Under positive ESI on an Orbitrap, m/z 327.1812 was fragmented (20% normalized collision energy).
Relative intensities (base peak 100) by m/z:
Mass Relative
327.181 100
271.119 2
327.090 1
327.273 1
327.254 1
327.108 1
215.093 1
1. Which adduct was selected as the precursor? [M+H]+
2. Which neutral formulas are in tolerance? C15H26ClF3N2 (+0.8 ppm), C18H22N4O2 (-1.1 ppm), C17H26O6 (+3.0 ppm), C15H31FO2S2 (-3.1 ppm), C15H28F2O3S (+3.7 ppm); 17 CHNOPSFCl formulas within 5 ppm
3. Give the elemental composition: C18H22N4O2
4. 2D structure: CCC(=O)Nc1nn(CC(C)C)c2nc3ccc(OC)cc3cc12
